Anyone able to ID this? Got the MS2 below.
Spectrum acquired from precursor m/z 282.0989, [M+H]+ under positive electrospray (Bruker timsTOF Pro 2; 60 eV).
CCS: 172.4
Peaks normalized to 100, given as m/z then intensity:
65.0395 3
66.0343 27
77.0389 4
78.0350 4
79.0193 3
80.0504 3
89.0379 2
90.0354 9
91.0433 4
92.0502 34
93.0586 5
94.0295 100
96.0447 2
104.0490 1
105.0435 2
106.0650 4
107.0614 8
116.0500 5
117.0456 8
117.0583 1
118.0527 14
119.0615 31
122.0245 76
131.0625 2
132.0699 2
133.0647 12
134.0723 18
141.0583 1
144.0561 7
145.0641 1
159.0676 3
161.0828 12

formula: C14H11N5O2
smiles: O=C(Nc1cccc(-c2nnc[nH]2)c1)c1ccc(O)nc1
